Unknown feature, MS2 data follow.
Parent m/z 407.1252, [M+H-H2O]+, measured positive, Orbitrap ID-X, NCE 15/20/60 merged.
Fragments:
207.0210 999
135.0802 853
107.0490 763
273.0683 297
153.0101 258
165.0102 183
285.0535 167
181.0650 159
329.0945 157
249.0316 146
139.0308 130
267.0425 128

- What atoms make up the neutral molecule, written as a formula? C21H25ClO7
- What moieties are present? alcohol, benzene ring, aryl chloride
- SMILES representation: CCOc1ccc(Cc2cc(C3(O)OC(CO)C(O)C(O)C3O)ccc2Cl)cc1
- Proposed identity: Dapagliflozin impurity
